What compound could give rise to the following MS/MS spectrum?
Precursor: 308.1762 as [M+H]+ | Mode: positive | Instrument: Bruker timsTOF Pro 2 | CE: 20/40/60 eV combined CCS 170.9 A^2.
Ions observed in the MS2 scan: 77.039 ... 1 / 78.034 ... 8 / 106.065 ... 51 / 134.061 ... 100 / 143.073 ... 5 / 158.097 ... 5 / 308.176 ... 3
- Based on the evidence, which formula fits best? C19H21N3O
- Annotation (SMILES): Cc1cccc2c(CCNC(=O)CCc3ccccn3)c[nH]c12
